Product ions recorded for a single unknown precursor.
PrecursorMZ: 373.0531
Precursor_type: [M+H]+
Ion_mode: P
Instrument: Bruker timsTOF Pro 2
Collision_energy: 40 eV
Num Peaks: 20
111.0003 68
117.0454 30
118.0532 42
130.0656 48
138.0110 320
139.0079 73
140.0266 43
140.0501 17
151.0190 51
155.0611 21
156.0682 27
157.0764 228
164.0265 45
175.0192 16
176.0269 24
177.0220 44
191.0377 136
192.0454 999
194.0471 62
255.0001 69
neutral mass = 372.0448
precursor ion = C17H14ClN4O2S+
formula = C17H13ClN4O2S
rdbe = 13
smiles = Cc1c(S(=O)(=O)Nc2ccccc2C#N)cnn1-c1ccccc1Cl
